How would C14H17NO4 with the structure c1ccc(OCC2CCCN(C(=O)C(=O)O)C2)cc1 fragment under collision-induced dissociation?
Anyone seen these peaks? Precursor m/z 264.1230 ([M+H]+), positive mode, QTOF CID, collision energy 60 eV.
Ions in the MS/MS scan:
picco 77.040: 100 <C6H5+>
picco 79.055: 25 <C6H7+>
picco 80.051: 6 <C5H6N+>
picco 81.071: 7 <C6H9+>
picco 91.055: 4 <C7H7+>
picco 98.097: 6 <C6H12N+>
picco 105.070: 4 <C8H9+>
picco 107.050: 20 <C7H7O+>
